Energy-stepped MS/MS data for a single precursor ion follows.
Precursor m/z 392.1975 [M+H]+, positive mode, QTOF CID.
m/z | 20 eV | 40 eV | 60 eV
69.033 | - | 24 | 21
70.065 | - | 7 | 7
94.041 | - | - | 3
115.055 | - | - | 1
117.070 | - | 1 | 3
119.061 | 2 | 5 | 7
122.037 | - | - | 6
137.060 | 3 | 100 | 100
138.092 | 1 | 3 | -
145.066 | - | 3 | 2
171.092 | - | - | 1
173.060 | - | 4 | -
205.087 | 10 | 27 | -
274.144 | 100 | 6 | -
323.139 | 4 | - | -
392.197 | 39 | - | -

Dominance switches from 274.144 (C16H20NO3+) to 137.060 (C8H9O2+) across the collision energy range.
What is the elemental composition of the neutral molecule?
C23H25N3O3
Structure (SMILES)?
COc1cc(CN2CCCC2c2nc3ccccc3[nH]2)ccc1OC(=O)C1CC1
